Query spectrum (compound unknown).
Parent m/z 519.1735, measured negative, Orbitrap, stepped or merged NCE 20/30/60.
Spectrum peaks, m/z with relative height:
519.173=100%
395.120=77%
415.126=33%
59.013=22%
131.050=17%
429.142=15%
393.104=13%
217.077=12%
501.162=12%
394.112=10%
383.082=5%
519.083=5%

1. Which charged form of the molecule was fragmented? [M-H]-
2. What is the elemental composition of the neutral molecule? C26H27F3N2O6
3. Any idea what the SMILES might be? CC(C)(CO)c1cc2cc(NC(=O)C3(c4ccc5c(c4)OC(F)(F)O5)CC3)c(F)cc2n1CC(O)CO
4. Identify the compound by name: Tezacaftor
